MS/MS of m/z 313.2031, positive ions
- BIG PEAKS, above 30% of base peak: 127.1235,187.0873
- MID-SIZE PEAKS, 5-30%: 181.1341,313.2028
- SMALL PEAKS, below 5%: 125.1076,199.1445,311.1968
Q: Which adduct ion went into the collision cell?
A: [M+H]+
Q: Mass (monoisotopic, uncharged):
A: 312.1950
Q: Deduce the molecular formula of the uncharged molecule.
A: C18H24N4O
Q: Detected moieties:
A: methoxy; tertiary amine; benzene ring; piperazine; pyrazole
Q: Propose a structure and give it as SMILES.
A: COc1ccc(-c2n[nH]cc2CN2CCN(C3CC3)CC2)cc1
Q: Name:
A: 1-cyclopropyl-4-{[3-(4-methoxyphenyl)-1H-pyrazol-4-yl]methyl}piperazine
Q: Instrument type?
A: Bruker timsTOF Pro 2
Q: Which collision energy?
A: 20 eV
Q: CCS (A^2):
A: 174.3
